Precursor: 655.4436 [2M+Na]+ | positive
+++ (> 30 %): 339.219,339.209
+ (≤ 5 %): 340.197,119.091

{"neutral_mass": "316.2263", "formula": "C18H28N4O", "rdbe": "7", "smiles": "C12CCCC1CN(C(=O)c1cnn(CCN3CCCCC3)c1)C2", "instrument": "Bruker timsTOF Pro 2", "collision_energy": "20/40/60 eV combined", "ccs": "265.2"}
